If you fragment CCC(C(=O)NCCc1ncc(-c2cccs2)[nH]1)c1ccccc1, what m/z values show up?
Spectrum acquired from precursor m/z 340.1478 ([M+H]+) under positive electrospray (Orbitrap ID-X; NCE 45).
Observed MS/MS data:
<mzs>194.0750 177.0484 165.0484 124.0218 119.0857 91.0543</mzs>
<intensities>47 100 9 9 19 50</intensities>
<label>"C9H12N3S+" "C9H9N2S+" "C8H9N2S+" "" "C9H11+" "C7H7+"</label>
